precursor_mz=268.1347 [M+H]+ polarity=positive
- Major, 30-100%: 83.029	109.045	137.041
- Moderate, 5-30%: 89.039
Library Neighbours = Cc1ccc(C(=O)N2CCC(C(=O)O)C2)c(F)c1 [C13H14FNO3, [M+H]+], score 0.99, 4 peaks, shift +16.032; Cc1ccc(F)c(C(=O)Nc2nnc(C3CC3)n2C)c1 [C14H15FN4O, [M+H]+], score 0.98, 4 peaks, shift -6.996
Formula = C14H18FNO3
Fragments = 137.041 C8H6FO+, 109.045 C7H6F+, 89.039 C7H5+
Smiles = c1(C)ccc(C(=O)N(CC(=O)O)C(C)CC)c(F)c1
Instrument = Bruker timsTOF Pro 2
Collision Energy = 60 eV
Ccs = 156.2
